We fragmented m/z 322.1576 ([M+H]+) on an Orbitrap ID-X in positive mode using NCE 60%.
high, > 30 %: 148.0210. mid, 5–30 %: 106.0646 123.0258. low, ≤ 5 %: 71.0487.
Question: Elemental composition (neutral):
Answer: C16H23N3O2S
Question: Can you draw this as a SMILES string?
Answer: CCCC(=O)NC(=S)Nc1ccc(CN2CCOCC2)cc1
